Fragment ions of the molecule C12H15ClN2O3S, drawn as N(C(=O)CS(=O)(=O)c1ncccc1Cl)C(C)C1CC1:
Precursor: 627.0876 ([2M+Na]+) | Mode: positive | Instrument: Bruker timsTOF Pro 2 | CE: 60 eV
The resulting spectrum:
325.038/100 [C12H15ClN2NaO3S+] 256.975/11 165.099/8 81.071/3 165.102/2 197.051/2
